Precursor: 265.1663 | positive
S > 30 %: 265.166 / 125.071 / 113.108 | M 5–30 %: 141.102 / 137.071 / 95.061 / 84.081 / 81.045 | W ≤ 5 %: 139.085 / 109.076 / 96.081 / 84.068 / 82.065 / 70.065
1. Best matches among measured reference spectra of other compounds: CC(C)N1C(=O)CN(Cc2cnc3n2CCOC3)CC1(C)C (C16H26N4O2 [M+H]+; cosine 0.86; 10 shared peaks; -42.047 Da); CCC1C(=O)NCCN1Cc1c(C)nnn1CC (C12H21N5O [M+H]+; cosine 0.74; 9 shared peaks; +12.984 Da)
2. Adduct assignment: [M+H]+
3. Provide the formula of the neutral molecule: C13H20N4O2
4. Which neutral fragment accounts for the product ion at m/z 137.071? C6H12N2O
5. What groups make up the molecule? lactam, tertiary amine, piperazine, imidazole
6. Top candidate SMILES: CCC1C(=O)NCCN1Cc1cnc2n1CCOC2
7. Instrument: Bruker timsTOF Pro 2
8. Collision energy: stepped 20/40/60 eV
9. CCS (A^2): 162.2
